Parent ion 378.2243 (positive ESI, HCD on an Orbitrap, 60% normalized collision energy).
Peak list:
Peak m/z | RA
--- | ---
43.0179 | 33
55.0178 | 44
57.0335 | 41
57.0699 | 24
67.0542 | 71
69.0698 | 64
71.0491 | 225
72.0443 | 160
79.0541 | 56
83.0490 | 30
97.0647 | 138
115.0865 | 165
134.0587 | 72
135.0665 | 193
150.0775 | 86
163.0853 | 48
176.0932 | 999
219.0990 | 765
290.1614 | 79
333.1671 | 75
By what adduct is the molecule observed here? [M+H]+
Which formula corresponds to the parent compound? C17H27N7O3
What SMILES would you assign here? CN(C)C(=O)NCCN(C)c1ncnc2c1ncn2CC(O)C1CCCO1
